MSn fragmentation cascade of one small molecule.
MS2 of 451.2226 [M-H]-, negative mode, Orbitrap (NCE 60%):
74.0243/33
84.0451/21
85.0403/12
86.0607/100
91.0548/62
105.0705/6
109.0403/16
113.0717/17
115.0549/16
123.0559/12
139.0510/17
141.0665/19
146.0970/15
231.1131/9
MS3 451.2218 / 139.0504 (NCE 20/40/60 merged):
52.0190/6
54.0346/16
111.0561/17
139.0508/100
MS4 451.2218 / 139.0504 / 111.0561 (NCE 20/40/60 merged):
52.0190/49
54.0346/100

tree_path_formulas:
C26H31N2O5-, minus C20H24O3 gives C6H7N2O2-, minus CO gives C5H7N2O-
Candidate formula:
C26H32N2O5
What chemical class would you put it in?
Peptoid-peptide hybrids
Which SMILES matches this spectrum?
CCOC(=O)C(CCc1ccccc1)NC(C)C(=O)N(CC(=O)O)C1Cc2ccccc2C1
Give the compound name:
Delapril
